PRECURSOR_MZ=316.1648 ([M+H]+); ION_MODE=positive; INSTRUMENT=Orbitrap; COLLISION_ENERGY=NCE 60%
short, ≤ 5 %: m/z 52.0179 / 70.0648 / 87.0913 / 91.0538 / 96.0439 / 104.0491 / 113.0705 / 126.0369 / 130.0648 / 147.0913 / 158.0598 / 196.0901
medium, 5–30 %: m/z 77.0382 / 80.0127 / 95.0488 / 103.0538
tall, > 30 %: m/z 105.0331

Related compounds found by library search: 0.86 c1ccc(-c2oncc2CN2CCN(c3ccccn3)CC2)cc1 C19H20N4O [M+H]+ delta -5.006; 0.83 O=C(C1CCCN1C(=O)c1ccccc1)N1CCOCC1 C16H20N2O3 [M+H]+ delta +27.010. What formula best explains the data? C17H21N3O3. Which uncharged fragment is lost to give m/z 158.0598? C7H14N2O2. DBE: 9. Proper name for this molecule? ETHYL 4-[(5-PHENYL-1,2-OXAZOL-4-YL)METHYL]PIPERAZINE-1-CARBOXYLATE. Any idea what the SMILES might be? CCOC(=O)N1CCN(Cc2cnoc2-c2ccccc2)CC1.
